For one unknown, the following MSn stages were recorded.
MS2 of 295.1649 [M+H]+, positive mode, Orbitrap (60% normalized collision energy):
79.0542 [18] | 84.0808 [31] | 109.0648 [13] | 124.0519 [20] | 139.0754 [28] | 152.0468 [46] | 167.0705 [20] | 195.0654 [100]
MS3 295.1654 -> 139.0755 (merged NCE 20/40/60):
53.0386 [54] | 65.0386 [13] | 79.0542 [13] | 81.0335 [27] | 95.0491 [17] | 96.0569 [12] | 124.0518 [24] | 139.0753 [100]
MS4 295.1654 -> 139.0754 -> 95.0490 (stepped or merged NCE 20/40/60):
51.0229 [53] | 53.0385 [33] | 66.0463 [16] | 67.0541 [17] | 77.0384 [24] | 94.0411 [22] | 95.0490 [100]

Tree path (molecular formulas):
C15H23N2O4+ -(C7H12N2O2)-> C8H11O2+ -(C2H4O)-> C6H7O+
Formula	C15H22N2O4
Smiles	COc1cc(C(=O)NC2CCCNC2)cc(OC)c1OC
Name	troxipide
